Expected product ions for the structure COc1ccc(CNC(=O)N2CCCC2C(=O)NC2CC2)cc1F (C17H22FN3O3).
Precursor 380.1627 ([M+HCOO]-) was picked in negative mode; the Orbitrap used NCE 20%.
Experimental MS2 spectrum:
strong (>30%): 153.1028 [C8H13N2O-]
medium (5-30%): 44.9978 334.1570 [C17H21FN3O3-]
